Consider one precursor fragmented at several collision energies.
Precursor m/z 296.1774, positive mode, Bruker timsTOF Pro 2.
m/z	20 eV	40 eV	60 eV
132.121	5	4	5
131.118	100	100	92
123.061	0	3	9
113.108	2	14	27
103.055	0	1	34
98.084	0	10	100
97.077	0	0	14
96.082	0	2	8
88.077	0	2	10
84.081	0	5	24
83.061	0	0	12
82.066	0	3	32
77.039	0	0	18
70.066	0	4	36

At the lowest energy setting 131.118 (C6H15N2O+) is the base peak; at the highest, 98.084 (C5H10N2+) is.
What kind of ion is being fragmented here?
[M+H]+
Composition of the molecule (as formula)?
C15H22FN3O2
Which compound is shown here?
N-[2-(4-fluorophenyl)ethyl]-3-(hydroxymethyl)-4-methylpiperazine-1-carboxamide
Structure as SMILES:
CN1CCN(C(=O)NCCc2ccc(F)cc2)CC1CO
